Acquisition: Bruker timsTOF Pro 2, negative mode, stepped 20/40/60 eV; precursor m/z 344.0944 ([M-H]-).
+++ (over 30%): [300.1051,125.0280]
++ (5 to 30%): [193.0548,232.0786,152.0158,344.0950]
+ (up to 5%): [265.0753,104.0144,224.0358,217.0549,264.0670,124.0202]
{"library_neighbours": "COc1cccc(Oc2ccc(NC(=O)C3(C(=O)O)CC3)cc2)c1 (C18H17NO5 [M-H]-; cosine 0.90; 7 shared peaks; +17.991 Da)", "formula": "C18H16FNO5", "fragments": "300.1051 C17H15FNO3-; 232.0786 C13H11FNO2-; 193.0548 C10H8FNO2-; 152.0158 C7H3FNO2-; 125.0280 C6H4FNO-", "smiles": "COc1ccccc1Oc1ccc(NC(=O)C2(C(=O)O)CC2)cc1F"}
